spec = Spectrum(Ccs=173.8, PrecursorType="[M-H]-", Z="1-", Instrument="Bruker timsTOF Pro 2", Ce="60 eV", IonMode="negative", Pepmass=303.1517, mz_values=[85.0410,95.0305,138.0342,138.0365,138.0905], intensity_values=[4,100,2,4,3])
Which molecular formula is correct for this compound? C17H21FN2O2
What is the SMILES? CC1(C(=O)NCCNC(=O)c2ccc(F)cc2)CC=CCC1
